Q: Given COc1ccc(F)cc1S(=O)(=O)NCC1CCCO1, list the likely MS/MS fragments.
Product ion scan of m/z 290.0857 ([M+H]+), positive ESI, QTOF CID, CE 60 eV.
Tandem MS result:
m/z 95.0294 / 1.00; 75.0230 / 0.40; 77.0387 / 0.25; 110.0167 / 0.23; 74.0153 / 0.14; 82.0214 / 0.11; 97.0452 / 0.09; 113.0397 / 0.04; 67.0543 / 0.03; 81.0137 / 0.02; 115.0012 / 0.02; 123.0351 / 0.02
